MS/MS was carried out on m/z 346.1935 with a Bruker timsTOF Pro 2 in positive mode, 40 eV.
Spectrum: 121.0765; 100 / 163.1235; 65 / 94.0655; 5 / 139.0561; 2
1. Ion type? [M+H]+
2. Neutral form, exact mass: 345.1853
3. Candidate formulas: C14H27F4N3S (+0.1 ppm), C19H24FN3O2 (+2.8 ppm), C11H23N9O4 (-3.1 ppm), C16H25F6N (-8.4 ppm), C9H28FN9S2 (-8.9 ppm); 39 CHNOPSFCl formulas within 10 ppm
4. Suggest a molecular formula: C19H24FN3O2
5. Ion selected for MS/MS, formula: C19H25FN3O2+
6. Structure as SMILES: COc1ccc(F)cc1CC(=O)NC1CCCc2cn(C(C)C)nc21
7. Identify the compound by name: 2-(5-fluoro-2-methoxyphenyl)-N-[2-(propan-2-yl)-4,5,6,7-tetrahydro-2H-indazol-7-yl]acetamide
